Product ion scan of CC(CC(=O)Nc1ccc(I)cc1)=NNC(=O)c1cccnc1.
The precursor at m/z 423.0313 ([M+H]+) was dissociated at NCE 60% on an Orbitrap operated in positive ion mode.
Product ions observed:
strong (>30%): 78.0334 [C5H4N+] 106.0283 [C6H4NO+]
medium (5-30%): 96.0440
weak (<5%): 51.0227 56.0492 [C3H6N+] 162.0659 [C8H8N3O+] 172.0867 [C10H10N3+]
